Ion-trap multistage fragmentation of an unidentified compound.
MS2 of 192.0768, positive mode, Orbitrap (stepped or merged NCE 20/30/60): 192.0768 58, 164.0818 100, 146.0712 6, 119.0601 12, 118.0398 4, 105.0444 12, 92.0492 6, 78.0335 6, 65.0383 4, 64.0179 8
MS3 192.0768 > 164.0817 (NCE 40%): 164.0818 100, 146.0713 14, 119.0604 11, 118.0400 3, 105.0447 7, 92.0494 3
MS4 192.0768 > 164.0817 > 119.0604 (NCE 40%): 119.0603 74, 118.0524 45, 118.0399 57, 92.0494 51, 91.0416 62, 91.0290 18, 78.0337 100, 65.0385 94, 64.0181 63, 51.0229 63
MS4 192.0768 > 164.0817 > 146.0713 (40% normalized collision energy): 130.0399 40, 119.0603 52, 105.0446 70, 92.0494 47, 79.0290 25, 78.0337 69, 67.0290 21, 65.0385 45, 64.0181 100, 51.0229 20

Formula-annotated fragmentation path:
C9H10N3O2+ -(CO)-> C8H10N3O+ -(CH3NO)-> C7H7N2+
C9H10N3O2+ -(CO)-> C8H10N3O+ -(H2O)-> C8H8N3+
ADDUCT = [M+H]+
FORMULA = C9H9N3O2
NAME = 1,3-dimethyl-1H-pyrazolo[3,4-b]pyridine-6-carboxylic acid
SMILES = Cc1nn(C)c2nc(C(=O)O)ccc12
